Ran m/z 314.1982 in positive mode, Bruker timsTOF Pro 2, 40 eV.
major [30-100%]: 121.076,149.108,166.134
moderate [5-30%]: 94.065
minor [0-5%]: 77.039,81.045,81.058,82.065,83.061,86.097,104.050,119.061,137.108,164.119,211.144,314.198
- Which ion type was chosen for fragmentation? [M+H]+
- Give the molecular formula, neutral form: C17H23N5O
- SMILES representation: C1(Cc2ncc[nH]2)CCN(C(=O)C2CCc3[nH]ncc3C2)CC1
